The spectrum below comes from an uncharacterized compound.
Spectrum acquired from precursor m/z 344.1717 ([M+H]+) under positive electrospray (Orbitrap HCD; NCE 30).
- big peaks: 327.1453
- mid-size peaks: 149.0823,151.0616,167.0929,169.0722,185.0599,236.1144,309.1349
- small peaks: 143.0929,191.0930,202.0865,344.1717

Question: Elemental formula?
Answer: C17H21N5O3
Question: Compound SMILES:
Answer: COc1ccc(C2C(C(N)=O)=C(C)Nc3nc(CCCO)nn32)cc1
